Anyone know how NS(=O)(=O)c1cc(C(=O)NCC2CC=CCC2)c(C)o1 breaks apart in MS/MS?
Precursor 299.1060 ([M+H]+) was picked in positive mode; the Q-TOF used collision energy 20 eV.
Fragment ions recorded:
95.0858[8.2] C7H11+, 188.0018[100.0] C6H6NO4S+, 205.0279[9.3] C6H9N2O4S+, 217.0282[4.1] C7H9N2O4S+, 299.1062[17.5] C13H19N2O4S+
